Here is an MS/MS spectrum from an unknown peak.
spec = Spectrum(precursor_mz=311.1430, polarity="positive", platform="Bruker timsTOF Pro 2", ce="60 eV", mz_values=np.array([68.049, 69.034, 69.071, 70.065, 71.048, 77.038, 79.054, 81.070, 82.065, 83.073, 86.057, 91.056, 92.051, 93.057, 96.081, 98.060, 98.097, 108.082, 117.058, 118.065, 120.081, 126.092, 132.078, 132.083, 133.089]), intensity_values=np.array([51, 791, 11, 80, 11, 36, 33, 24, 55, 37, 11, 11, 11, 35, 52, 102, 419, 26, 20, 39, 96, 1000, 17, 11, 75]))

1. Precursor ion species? [M+H]+
2. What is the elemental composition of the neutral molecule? C15H22N2O3S
3. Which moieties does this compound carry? lactam, aniline nitrogen, benzene ring
4. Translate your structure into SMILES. CCS(=O)(=O)c1ccc(NC(C)CN2CCCC2=O)cc1
